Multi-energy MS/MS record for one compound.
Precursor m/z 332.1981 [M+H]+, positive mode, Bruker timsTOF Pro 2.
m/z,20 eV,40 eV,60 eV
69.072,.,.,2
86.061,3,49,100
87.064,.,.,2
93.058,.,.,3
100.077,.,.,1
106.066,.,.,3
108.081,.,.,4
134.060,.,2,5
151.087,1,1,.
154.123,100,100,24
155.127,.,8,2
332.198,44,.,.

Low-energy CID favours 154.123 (C9H16NO+), whereas high-energy CID favours 86.061 (C4H8NO+).
Note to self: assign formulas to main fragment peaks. 154.123 C9H16NO+; 86.061 C4H8NO+. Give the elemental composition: C18H25N3O3. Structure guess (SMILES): Cc1cc(NC(=O)C2COCCN2CC2CCC2)ccc1C(N)=O.
